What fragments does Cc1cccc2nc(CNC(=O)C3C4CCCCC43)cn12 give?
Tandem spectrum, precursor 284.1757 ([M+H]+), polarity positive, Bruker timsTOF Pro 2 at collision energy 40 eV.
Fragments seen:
abundant, 30-100%: 145.0765 [C9H9N2+] | less abundant, 5-30%: 79.0546 [C6H7+]; 95.0860 [C7H11+]; 123.0808 [C8H11O+] | low abundance, 0-5%: 81.0336 [C5H5O+]; 119.0609 [C7H7N2+]; 162.1031 [C9H12N3+]
